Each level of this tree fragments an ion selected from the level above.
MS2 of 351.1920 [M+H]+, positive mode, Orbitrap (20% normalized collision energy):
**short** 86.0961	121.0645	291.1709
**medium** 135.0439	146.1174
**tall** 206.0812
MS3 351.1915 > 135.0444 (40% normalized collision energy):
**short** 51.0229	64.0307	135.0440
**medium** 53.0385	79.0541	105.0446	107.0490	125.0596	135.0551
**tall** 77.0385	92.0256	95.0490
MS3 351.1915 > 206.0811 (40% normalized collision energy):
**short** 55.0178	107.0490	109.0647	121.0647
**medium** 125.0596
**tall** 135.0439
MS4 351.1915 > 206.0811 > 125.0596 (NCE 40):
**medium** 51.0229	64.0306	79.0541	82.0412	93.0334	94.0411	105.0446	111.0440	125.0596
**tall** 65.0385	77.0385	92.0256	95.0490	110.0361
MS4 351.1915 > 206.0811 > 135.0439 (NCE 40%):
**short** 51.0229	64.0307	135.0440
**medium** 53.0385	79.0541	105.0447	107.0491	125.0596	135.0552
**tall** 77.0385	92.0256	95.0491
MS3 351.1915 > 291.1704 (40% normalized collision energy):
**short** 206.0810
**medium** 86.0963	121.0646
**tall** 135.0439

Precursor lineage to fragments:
C18H27N2O5+ -(C10H20N2O3)-> C8H7O2+
C18H27N2O5+ -(C7H15NO2)-> C11H12NO3+ -(C4H3NO)-> C7H9O2+
C18H27N2O5+ -(C7H15NO2)-> C11H12NO3+ -(C3H5NO)-> C8H7O2+
C18H27N2O5+ -(C2H4O2)-> C16H23N2O3+
- What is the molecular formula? C18H26N2O5
- SMILES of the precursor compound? COC(=O)C(CC(C)C)NC(=O)CCNC(=O)c1cccc(OC)c1
